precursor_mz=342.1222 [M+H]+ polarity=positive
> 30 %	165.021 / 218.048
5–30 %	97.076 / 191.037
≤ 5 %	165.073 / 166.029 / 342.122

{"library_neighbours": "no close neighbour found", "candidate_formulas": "C14H12FN9O (+0.1 ppm), C16H16ClN7 (-1.9 ppm), C15H20ClN3O4 (+2.0 ppm), C13H16F5N3O2 (-3.9 ppm); 30 CHNOPSFCl formulas within 5 ppm", "formula": "C16H16ClN7", "smiles": "CCc1nccn1Cc1cn(Cc2cn3cc(Cl)ccc3n2)nn1", "instrument": "Orbitrap ID-X", "collision_energy": "NCE 30"}
